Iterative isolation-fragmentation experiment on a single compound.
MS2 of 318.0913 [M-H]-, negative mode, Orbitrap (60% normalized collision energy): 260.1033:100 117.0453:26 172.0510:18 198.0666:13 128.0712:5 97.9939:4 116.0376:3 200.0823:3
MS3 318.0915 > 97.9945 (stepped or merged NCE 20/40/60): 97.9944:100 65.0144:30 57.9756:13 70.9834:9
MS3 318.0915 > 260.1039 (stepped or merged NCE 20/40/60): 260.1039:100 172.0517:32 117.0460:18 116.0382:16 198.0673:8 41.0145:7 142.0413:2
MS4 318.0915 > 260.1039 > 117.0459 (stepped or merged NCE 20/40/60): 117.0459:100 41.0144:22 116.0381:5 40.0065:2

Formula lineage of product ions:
C15H16N3O3S- -(C12H14NO3)-> C3H2N2S-
C15H16N3O3S- -(C2H2S)-> C13H14N3O3- -(C6H9NO3)-> C7H5N2-
1. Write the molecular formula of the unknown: C15H17N3O3S
2. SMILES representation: O=C(NCC1COCCO1)c1cccc(Nc2nccs2)c1
